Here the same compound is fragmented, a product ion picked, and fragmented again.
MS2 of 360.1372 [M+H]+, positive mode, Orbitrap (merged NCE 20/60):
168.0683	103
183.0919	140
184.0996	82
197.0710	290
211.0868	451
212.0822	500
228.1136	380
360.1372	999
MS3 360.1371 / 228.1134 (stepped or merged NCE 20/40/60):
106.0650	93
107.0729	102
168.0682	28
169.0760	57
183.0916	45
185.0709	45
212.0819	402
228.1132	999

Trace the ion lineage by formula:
C18H22N3O3S+, minus C5H8O2S gives C13H14N3O+
Q: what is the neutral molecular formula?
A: C18H21N3O3S
Q: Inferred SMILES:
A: CN(c1ccccc1)c1ccc(C(=O)NC2CCS(=O)(=O)CC2)cn1
